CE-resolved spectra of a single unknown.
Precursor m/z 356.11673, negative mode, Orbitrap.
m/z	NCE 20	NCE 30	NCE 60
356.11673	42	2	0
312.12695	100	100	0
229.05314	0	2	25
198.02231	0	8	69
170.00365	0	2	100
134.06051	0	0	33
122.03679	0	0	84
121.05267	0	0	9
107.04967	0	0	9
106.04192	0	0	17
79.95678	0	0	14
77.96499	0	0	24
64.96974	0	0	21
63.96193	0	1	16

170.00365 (C7H6O3S-) becomes the base peak at high energy, while 312.12695 (C15H22NO4S-) holds that role at low energy.
In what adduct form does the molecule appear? [M-H]-. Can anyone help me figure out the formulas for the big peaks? 312.12695 C15H22NO4S-; 229.05314 C10H13O4S-; 198.02231 C8H8NO3S-; 170.00365 C7H6O3S-; 106.04192 C7H6O-; 79.95678 O3S-; 77.96499 NO2S-; 64.96974 HO2S-. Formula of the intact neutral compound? C16H23NO6S. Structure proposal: COCCOc1ccc(S(=O)(=O)N2CCCC(C(=O)O)C2)cc1C.
